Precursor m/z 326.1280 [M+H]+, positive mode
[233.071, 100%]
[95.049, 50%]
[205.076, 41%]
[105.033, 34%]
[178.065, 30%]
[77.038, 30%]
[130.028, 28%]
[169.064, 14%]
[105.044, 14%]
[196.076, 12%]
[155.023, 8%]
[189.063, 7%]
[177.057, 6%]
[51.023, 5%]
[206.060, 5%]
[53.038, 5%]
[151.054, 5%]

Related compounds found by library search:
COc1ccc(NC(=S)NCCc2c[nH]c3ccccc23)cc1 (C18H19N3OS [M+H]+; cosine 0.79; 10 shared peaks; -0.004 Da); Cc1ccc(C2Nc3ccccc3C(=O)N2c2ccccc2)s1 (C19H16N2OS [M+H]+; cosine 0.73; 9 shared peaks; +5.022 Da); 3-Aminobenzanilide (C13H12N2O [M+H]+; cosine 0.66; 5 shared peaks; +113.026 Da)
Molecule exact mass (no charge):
325.1215
Formulas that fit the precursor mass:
C21H15N3O (-2.4 ppm), C8H19F4N5O2S (+3.6 ppm), C13H22ClF2N3S (+5.0 ppm); 22 CHNOPSFCl formulas within 5 ppm
Empirical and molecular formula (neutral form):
C21H15N3O
Peak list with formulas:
233.071 C15H9N2O+; 205.076 C14H9N2+; 178.065 C13H8N+; 105.033 C7H5O+; 77.038 C6H5+
What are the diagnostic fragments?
105.033 = benzoyl, 77.038 = phenyl
Identify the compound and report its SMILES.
N#Cc1ccc(C=Nc2ccccc2C(=O)Nc2ccccc2)cc1
Instrument:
Orbitrap ID-X
Which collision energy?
NCE 60
